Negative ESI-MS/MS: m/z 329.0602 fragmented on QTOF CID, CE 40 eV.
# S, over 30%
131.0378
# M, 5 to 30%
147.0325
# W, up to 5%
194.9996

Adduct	[M-H]-
Candidate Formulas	C16H14N2O4S (+0.1 ppm), C19H11ClN4 (+0.8 ppm), C11H14F4N2O3S (+4.1 ppm), C9H16F6N2S2 (+4.7 ppm); 93 CHNOPSFCl formulas within 10 ppm
Formula	C16H14N2O4S
Smiles	O=C1Cc2cc(S(=O)(=O)N3CCOc4ccccc43)ccc2N1
